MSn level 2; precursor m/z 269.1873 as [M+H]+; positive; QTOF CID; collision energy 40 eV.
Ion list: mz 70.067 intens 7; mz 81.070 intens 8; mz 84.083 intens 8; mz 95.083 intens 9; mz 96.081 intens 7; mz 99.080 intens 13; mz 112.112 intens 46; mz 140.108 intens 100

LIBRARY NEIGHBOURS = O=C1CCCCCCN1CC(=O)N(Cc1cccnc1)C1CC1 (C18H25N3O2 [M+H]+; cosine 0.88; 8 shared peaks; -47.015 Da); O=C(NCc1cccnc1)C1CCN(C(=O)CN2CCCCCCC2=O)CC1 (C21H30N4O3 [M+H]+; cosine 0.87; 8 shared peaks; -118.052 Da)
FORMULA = C14H24N2O3
SMILES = C(C(=O)NCC1CCCO1)N1CCCCCCC1=O
